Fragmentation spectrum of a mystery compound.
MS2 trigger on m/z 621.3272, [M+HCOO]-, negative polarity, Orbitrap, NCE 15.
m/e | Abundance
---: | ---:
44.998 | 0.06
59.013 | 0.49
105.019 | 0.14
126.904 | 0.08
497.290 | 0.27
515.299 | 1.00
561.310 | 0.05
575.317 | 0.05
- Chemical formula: C32H48O9
- Putative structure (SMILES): COC1CC(OC2CCC3(C)C(CCC4C3CCC3(C)C(C5=CC(=O)OC5)C(OC(C)=O)CC43O)C2)OC(C)C1O
- Identify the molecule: Oleandrin
- Typical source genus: Nerium
